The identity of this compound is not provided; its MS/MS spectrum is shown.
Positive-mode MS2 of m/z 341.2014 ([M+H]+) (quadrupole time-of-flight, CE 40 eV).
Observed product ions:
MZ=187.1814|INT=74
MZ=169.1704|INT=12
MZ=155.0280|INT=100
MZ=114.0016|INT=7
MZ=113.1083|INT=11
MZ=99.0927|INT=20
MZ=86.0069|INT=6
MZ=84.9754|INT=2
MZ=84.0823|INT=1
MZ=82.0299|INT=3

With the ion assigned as [M+H]+, the free molecule has mass 341.2014 - 1.0073 = 340.1941.
Entry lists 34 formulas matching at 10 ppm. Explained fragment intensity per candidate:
C16H28N4O2S +2.4 ppm, 99%
C15H30ClFN2O3 +3.6 ppm, 93%
C11H29ClN8S +4.9 ppm, 98%
C13H26F2N4O4 +5.6 ppm, 93%
C15H27F3N2O3 -9.6 ppm, 93%
Since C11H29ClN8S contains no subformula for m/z 82.0299, and C16H28N4O2S yields C4H4NO+, the latter is preferred.
Top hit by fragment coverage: C16H28N4O2S [+2.4 ppm, RDBE 5]
Diagnostic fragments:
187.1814 C10H23N2O+, loss of C6H6N2OS
169.1704 C10H21N2+, loss of C6H8N2O2S
155.0280 C6H7N2OS+, loss of C10H22N2O
113.1083 C6H13N2+, loss of C10H16N2O2S
99.0927 C5H11N2+, loss of C11H18N2O2S
Bond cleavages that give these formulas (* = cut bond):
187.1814 *N1CCN(CC(O)C(C)(C)C)CC1
169.1704 *C(CN1CCN(*)CC1)C(C)(C)C
155.0280 *C(=O)c1c(C)nsc1NC
99.0927 *CN1CCN(*)CC1
Verdict: CNc1snc(C)c1C(=O)N1CCN(CC(O)C(C)(C)C)CC1 (formula C16H28N4O2S).
The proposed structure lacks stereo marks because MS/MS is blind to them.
